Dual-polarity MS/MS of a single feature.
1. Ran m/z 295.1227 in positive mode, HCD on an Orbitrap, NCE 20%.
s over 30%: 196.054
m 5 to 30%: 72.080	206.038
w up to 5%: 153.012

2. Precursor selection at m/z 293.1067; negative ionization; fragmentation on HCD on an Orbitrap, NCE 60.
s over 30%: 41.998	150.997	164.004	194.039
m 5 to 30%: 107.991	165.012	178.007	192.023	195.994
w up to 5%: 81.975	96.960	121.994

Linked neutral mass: 294.1154 from 295.1227 as [M+H]+; 294.1140 from 293.1067 as [M-H]-
Based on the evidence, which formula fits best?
C13H18N4O2S
Which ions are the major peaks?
from the [M+H]+ precursor, 206.038 C9H8N3OS+; 196.054 C8H10N3OS+; 153.012 C6H5N2OS+; 72.080 C4H10N+
Predicted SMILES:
CCCC(N)C(=O)N(C)Cc1nc(=O)c2sccc2[nH]1
